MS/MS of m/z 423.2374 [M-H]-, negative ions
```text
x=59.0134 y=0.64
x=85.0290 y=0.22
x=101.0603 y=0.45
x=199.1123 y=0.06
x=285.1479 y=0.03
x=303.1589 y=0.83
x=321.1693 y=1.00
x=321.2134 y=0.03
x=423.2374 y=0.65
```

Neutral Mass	424.2461
Formula	C23H36O7
Precursor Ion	C23H35O7-
Fragments	321.1693 C18H25O5-; 303.1589 C18H23O4-; 285.1479 C18H21O3-; 199.1123 C14H15O-; 101.0603 C5H9O2-; 85.0290 C4H5O2-; 59.0134 C2H3O2-
Class	Hydroxy acids and derivatives / Medium-chain hydroxy acids and derivatives
Smiles	CCC(C)C(=O)OC1CC(O)C=C2C=CC(C)C(CCC(O)CC(O)CC(=O)O)C21
Name	pravastatin
Main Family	Trichocomaceae
Instrument	Orbitrap ID-X
Collision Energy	20% (normalized)
